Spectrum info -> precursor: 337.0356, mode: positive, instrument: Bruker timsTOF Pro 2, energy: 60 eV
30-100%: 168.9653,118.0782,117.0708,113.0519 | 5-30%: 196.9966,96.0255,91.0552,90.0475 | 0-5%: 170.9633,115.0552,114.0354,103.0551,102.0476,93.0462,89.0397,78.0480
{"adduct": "[M+H]+", "neutral_mass": "336.0274", "formula": "C15H14BrFN2O", "fragments": "196.9966 C9H10Br+, 118.0782 C9H10+, 113.0519 C5H6FN2+", "smiles": "CC(C)(C(=O)Nc1ccncc1F)c1ccc(Br)cc1"}
